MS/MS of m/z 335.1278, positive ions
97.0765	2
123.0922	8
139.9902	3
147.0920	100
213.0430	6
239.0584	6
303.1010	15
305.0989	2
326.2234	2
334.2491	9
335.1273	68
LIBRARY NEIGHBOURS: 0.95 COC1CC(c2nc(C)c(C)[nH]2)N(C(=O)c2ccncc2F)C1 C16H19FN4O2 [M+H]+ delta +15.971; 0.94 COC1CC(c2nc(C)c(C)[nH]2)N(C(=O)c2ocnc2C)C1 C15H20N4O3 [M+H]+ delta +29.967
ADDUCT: [M+H]+
FORMULA: C16H19ClN4O2
SMILES: COC1CC(c2nc(C)c(C)[nH]2)N(C(=O)c2ccncc2Cl)C1
INSTRUMENT: Bruker timsTOF Pro 2
COLLISION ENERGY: 20 eV
